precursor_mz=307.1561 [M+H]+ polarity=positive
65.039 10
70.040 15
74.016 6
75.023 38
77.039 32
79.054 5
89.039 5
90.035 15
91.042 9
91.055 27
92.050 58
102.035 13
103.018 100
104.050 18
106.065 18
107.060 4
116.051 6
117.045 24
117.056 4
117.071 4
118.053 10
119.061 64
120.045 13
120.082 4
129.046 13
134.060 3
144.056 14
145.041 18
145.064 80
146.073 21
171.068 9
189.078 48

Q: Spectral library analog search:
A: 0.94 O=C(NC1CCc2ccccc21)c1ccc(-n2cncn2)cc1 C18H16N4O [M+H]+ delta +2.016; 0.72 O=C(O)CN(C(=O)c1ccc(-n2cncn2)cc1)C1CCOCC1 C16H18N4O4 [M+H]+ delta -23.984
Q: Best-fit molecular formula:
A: C18H18N4O
Q: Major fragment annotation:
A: 145.064 C10H9O+; 103.018 C7H3O+; 92.050 C6H6N+
Q: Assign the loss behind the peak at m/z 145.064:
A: C8H10N4
Q: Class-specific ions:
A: 91.055 = benzyl/tropylium, 77.039 = phenyl
Q: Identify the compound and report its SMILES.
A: c1cccc(C)c1C(C)NC(=O)c1ccc(-n2cncn2)cc1
Q: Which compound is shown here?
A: N-[1-(2-methylphenyl)ethyl]-4-(1H-1,2,4-triazol-1-yl)benzamide
Q: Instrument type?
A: Bruker timsTOF Pro 2
Q: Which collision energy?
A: 60 eV
Q: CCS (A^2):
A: 192.0
